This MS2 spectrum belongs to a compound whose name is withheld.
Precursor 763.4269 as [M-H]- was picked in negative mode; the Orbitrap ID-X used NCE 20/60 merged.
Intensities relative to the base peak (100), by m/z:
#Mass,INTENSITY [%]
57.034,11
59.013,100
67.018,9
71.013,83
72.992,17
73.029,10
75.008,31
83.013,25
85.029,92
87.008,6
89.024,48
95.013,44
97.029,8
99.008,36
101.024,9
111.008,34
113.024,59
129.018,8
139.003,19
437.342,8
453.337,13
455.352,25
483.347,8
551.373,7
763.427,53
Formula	C41H64O13
Groups	carboxylic acid, alcohol, glycoside
Smiles	CC1(C)CCC2(C(=O)O)CCC3(C)C(=CCC4C5(C)CCC(OC6OC(C(=O)O)C(O)C(OC7OCC(O)C(O)C7O)C6O)C(C)(C)C5CCC43C)C2C1
Name	Momordin Ic
Main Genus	Momordica
